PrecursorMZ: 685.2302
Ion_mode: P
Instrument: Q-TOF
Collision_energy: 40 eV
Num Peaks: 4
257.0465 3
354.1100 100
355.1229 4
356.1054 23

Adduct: [2M+Na]+
Formula: C16H18ClN5O
